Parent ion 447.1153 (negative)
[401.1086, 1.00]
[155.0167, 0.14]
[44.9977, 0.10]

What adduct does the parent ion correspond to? [M+HCOO]-
Empirical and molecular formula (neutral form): C19H19FN4O3S
Present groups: amide, sulfone, benzene ring, aryl fluoride
Predicted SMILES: C(CS(=O)(=O)c1ccc(C)cc1)C(=O)Nc1ncn(Cc2cccc(F)c2)n1
MS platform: Orbitrap ID-X
Collision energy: NCE 15%
